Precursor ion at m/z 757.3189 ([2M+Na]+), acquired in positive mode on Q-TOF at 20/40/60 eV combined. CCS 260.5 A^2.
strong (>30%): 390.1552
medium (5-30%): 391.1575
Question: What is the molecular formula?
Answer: C19H21N5O3
